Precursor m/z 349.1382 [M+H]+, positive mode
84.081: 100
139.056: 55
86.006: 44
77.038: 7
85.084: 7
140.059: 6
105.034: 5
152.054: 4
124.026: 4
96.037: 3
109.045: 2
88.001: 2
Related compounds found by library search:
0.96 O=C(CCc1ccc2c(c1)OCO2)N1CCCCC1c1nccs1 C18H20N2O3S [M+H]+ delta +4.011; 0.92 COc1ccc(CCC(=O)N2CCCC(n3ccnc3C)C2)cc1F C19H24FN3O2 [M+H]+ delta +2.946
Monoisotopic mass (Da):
348.1308
Formula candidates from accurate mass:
C18H21FN2O2S (+0.4 ppm), C19H25O2PS (-1.0 ppm), C12H24Cl2F2N4O (+4.0 ppm), C10H26ClFN6S2 (-6.8 ppm); 82 CHNOPSFCl formulas within 10 ppm
Chemical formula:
C18H21FN2O2S
Peak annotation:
139.056 C8H8FO+, 86.006 C3H4NS+, 84.081 C5H10N+
Q: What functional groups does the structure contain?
amide; methoxy; benzene ring; piperidine; thiazole; aryl fluoride
Translate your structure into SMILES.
COc1ccc(CCC(=O)N2CCCCC2c2nccs2)cc1F
Instrument:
Bruker timsTOF Pro 2
Which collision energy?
60 eV
CCS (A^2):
170.8
